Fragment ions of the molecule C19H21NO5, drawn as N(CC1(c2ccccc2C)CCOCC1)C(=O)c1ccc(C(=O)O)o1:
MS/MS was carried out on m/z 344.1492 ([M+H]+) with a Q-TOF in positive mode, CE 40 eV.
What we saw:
97.0650=9.4;105.0710=60.9;127.0564=8.2;128.0634=28.2;131.0875=11.3;139.0038=100.0;142.0768=9.4;143.0863=90.4;145.1032=23.5;156.0304=10.6;156.0918=23.3;171.1176=9.1
Ion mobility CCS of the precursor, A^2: 204.4
